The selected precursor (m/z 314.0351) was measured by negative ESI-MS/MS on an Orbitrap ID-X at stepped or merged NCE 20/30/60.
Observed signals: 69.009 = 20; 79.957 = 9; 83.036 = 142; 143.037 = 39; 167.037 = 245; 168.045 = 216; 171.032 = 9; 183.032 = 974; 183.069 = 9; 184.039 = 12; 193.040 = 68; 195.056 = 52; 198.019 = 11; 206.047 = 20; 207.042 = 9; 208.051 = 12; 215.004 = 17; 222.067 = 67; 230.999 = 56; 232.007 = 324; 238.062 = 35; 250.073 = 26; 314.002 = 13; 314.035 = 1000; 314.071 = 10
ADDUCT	[M-H]-
NEUTRAL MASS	315.0426
FRAGMENTS	232.007 C11H6NO3S-; 168.045 C11H6NO-; 83.036 C2H3N4-
FORMULA	C13H9N5O3S
SMILES	O=C1Nc2ccc(S(=O)(=O)Nc3ncn[nH]3)c3cccc1c23
